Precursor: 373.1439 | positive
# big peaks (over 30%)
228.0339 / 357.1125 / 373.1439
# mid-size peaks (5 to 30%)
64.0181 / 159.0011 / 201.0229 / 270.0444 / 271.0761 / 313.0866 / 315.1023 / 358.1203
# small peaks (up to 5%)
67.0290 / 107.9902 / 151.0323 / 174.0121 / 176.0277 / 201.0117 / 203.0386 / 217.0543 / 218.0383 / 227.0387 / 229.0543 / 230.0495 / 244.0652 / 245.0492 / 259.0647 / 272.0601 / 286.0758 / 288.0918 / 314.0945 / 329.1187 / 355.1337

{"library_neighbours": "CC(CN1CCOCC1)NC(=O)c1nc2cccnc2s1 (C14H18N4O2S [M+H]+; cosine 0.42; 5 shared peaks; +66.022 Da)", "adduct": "[M+H]+", "formula": "C17H20N6O2S", "smiles": "CC(C)(O)c1cc2nc(-c3cnc(N)nc3)nc(N3CCOCC3)c2s1", "instrument": "Orbitrap ID-X, MSn scans merged into one pseudo-MS2", "collision_energy": "merged NCE 20/40/60"}
